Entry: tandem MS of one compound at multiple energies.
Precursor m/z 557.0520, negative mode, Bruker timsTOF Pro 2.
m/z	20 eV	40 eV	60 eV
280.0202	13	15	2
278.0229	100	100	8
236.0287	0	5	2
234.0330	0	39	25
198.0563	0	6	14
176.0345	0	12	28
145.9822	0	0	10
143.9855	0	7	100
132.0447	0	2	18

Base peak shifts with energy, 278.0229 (C13H9ClNO4-) first, then 143.9855 (C5H3ClNO2-) at the top of the ramp.
Question: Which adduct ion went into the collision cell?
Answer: [2M-H]-
Question: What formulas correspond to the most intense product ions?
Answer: 278.0229 C13H9ClNO4-, 234.0330 C12H9ClNO2-, 198.0563 C12H8NO2-, 176.0345 C9H6NO3-, 143.9855 C5H3ClNO2-, 132.0447 C8H6NO-
Question: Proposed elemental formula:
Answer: C13H10ClNO4
Question: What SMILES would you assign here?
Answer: O=C(O)c1cccc(CNC(=O)c2ccc(Cl)o2)c1
